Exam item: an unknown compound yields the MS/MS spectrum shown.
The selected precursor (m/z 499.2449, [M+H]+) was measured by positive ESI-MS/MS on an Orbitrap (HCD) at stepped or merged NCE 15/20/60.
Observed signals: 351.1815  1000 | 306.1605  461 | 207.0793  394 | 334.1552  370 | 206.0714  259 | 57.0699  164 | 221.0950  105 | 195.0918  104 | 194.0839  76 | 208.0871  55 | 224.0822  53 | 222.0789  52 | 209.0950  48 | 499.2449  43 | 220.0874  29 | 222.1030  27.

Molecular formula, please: C28H30N6O3. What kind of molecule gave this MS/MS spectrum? 1,4-benzodiazepines. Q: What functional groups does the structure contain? lactam; ketone; aniline nitrogen; urea; benzene ring; pyridine. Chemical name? Sograzepide. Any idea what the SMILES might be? CNc1cccc(NC(=O)NC2N=C(c3ccccn3)c3ccccc3N(CC(=O)C(C)(C)C)C2=O)c1.
